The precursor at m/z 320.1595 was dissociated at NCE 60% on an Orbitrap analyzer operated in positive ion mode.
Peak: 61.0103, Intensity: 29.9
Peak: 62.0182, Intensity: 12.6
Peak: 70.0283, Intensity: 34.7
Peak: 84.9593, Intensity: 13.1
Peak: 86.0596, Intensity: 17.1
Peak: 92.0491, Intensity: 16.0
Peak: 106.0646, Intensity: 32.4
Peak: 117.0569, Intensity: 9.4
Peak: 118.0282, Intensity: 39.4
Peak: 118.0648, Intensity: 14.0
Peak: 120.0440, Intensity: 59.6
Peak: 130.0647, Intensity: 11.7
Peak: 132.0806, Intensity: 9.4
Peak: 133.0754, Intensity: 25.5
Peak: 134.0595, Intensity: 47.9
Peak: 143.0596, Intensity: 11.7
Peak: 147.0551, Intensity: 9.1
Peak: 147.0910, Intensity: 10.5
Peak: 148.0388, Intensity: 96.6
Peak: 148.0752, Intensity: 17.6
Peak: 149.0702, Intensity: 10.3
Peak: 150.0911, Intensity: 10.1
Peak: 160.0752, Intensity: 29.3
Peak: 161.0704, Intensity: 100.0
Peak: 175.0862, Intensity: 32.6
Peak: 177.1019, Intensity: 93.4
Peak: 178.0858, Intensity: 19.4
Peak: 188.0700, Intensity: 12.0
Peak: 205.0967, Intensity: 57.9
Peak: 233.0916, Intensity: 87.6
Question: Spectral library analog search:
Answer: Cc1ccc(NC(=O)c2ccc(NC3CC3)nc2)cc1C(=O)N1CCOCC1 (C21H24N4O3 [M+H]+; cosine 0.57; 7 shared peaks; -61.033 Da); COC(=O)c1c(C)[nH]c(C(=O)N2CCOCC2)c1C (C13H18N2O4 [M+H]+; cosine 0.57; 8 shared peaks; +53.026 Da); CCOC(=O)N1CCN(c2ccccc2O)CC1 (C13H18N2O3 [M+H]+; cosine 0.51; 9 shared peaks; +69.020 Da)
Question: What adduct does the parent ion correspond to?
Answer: [M+H]+
Question: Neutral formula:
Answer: C16H21N3O4
Question: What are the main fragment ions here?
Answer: 233.0916 C12H13N2O3+, 177.1019 C10H13N2O+, 161.0704 C9H9N2O+, 148.0388 C8H6NO2+, 120.0440 C7H6NO+
Question: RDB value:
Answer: 8
Question: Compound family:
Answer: Benzenoids > Benzene and substituted derivatives > Benzoic acids and derivatives
Question: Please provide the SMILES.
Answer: Nc1cc(C(=O)N2CCOCC2)cc(C(=O)N2CCOCC2)c1
